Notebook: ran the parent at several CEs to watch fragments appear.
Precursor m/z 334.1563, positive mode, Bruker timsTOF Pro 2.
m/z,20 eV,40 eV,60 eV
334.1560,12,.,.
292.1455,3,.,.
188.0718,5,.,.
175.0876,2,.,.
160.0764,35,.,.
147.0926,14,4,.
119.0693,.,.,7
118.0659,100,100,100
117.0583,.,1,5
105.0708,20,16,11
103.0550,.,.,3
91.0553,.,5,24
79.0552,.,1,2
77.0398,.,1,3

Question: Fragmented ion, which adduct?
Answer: [M+H]+
Question: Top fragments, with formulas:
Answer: 160.0764 C10H10NO+, 147.0926 C9H11N2+, 118.0659 C8H8N+, 105.0708 C8H9+, 91.0553 C7H7+
Question: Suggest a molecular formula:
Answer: C20H19N3O2
Question: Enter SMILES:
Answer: CC(=O)N1c2ccccc2CC1c1nc(Cc2ccccc2C)no1
